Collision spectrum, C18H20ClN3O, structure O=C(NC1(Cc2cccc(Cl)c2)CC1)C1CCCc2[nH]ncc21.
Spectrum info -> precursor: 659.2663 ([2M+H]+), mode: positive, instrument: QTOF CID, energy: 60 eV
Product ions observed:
mz	Height	annotation
121.0769	100	C7H9N2+
134.0991	15
182.0730	23	C10H13ClN+
